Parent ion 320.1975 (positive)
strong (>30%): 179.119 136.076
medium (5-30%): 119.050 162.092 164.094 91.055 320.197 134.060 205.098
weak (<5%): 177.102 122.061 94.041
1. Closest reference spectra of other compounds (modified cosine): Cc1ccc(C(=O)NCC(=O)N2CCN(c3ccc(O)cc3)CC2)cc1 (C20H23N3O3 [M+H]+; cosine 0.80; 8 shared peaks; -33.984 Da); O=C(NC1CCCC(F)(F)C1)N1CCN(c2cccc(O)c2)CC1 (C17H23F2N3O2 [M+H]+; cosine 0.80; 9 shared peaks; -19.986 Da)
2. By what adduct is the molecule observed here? [M+H]+
3. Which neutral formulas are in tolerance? C17H25N3O3 (+2.0 ppm), C16H30ClNO3 (-3.8 ppm), C11H26N7O2P (+5.2 ppm), C12H25F4N3O2 (+6.1 ppm), C12H23F2N7O (-9.4 ppm); 16 CHNOPSFCl formulas within 10 ppm
4. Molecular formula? C17H25N3O3
5. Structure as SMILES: CC1(C)OCCC1NC(=O)N1CCN(c2cccc(O)c2)CC1
6. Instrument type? Bruker timsTOF Pro 2
7. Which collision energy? 20/40/60 eV combined
8. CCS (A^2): 181.7
